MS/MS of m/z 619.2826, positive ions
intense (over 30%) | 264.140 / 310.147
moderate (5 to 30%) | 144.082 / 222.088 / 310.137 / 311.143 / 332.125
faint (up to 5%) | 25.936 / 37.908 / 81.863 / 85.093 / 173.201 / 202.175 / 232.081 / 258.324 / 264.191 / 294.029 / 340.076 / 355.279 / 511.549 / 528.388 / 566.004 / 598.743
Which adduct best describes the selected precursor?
[2M+H]+
Neutral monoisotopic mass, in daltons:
309.1365
Molecular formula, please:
C19H19NO3
Note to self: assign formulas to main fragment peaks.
264.140 C18H18NO+, 144.082 C10H10N+
Predicted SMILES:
O=C(O)Cc1cccc(NC(=O)Cc2cccc(C3CC3)c2)c1
MS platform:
Bruker timsTOF Pro 2
Energy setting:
40 eV
Collision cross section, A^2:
247.7
